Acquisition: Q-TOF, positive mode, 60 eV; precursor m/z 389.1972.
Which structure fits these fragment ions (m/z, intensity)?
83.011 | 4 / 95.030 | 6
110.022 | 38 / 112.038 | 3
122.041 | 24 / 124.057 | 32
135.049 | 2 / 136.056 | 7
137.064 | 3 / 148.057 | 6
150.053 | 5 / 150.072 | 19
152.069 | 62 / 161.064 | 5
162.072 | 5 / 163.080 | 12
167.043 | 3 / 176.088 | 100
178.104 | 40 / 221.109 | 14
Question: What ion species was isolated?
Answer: [M+H]+
Question: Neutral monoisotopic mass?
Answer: 388.1886
Question: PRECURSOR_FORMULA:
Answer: C18H25F4N4O+
Question: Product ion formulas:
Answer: 221.109 C12H14FN2O+; 152.069 C6H9F3N+; 150.053 C6H7F3N+; 136.056 C8H7FN+; 110.022 C3H3F3N+
Question: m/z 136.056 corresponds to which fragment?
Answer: C8H7FN+
Question: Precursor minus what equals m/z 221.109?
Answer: C6H11F3N2
Question: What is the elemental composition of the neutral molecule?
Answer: C18H24F4N4O
Question: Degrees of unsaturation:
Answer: 7
Question: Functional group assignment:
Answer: tertiary amine, aniline nitrogen, urea, benzene ring, pyrrolidine, trifluoromethyl, aryl fluoride
Question: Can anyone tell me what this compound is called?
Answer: 3-{[1-(4-fluorophenyl)pyrrolidin-3-yl]methyl}-1-[1-(2,2,2-trifluoroethyl)pyrrolidin-3-yl]urea
Question: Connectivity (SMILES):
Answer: O=C(NCC1CCN(c2ccc(F)cc2)C1)NC1CCN(CC(F)(F)F)C1
